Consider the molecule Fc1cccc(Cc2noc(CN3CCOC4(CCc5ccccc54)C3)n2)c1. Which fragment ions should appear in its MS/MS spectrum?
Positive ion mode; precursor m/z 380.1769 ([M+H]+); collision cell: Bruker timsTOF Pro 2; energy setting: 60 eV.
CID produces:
74.060 (0.024) C3H8NO+; 109.045 (0.038) C7H6F+; 115.055 (0.020); 117.070 (0.045) C9H9+; 127.055 (0.183); 128.063 (0.544); 129.070 (1.000); 131.085 (0.036) C10H11+; 143.074 (0.024); 156.081 (0.050); 157.089 (0.033) C11H11N+; 158.097 (0.093); 202.123 (0.038) C13H16NO+
CCS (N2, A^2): 188.6
